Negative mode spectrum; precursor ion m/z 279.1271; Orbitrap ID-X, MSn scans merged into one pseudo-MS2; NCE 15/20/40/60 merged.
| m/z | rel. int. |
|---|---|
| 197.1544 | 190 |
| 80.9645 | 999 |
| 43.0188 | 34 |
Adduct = [M-H]-
Candidate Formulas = C12H24O5S (-0.2 ppm), C14H21N2O2P (+1.1 ppm), C10H18F2N4O3 (-1.1 ppm); 8 CHNOPSFCl formulas within 5 ppm
Formula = C12H24O5S
Fragments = 197.1544 C12H21O2-, 80.9645 HO3S-, 43.0188 C2H3O-
Smiles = CCCCCCCCCC(=O)CC(O)S(=O)(=O)O
Name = Houttuyfonate
